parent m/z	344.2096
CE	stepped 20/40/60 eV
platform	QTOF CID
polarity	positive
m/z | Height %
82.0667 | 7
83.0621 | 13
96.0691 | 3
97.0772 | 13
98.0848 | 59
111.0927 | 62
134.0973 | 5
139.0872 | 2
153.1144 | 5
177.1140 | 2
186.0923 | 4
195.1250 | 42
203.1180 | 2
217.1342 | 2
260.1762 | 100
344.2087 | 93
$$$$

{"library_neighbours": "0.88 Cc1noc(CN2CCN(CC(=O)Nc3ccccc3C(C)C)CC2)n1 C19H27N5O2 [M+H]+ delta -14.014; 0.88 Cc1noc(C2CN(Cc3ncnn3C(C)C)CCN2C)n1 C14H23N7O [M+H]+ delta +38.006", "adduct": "[M+H]+", "formula": "C18H25N5O2", "fragments": "260.1762 C15H22N3O+, 111.0927 C6H11N2+, 98.0848 C5H10N2+", "smiles": "c1(CN2CCN(CC(=O)Nc3c(C)cccc3C)CC2)noc(C)n1"}
